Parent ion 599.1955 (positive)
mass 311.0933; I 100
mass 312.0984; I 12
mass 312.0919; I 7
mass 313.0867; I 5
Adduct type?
[2M+Na]+
Composition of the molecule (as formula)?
C16H17ClN2O
Precursor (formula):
C32H34Cl2N4NaO2+
MS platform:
Bruker timsTOF Pro 2
Which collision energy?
40 eV
CCS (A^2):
239.9
